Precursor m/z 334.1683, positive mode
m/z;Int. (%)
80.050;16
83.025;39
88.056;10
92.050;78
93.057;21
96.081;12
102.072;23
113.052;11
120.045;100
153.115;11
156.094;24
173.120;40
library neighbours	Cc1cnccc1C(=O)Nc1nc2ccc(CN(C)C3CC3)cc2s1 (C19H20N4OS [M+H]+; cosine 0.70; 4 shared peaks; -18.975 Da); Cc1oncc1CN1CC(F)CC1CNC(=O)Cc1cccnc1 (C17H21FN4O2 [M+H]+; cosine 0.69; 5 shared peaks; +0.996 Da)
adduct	[M+H]+
candidate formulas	C10H26Cl2FN7 (-0.2 ppm), C16H20FN5O2 (+2.8 ppm), C19H27NS2 (+7.6 ppm), C9H25F2N7S2 (+8.8 ppm), C10H25ClFN5O4 (+9.3 ppm); 36 CHNOPSFCl formulas within 10 ppm
formula	C16H20FN5O2
fragments	173.120 C7H14FN4+, 120.045 C7H6NO+, 92.050 C6H6N+
smiles	Cc1nnc(N2CC(F)CC2CN(C)C(=O)Cc2cccnc2)o1
instrument	Bruker timsTOF Pro 2
collision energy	60 eV
ccs	174.5
